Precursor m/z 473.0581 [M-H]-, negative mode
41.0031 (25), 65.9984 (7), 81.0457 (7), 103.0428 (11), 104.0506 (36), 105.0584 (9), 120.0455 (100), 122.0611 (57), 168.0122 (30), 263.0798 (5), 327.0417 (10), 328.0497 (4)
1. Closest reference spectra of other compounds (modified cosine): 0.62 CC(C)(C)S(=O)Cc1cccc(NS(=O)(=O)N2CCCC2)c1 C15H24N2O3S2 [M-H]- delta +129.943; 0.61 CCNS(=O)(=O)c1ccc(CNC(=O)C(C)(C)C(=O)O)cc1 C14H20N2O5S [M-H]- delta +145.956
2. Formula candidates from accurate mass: C24H7F5N6 (+0.3 ppm), C16H24Cl2F4O5S (-0.8 ppm), C18H17F3N4O4S2 (+2.2 ppm), C14H23ClF4N2O5S2 (-4.1 ppm); 242 CHNOPSFCl formulas within 5 ppm
3. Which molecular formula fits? C18H17F3N4O4S2
4. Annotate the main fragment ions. 168.0122 C7H6NO2S-; 104.0506 C7H6N-; 81.0457 C4H5N2-
5. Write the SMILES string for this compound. Cc1ccc(NS(=O)(=O)c2ccn(C)n2)cc1S(=O)(=O)Nc1cccc(C(F)(F)F)c1
6. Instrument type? Orbitrap ID-X, MSn scans merged into one pseudo-MS2
7. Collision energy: merged NCE 20/40/45/60
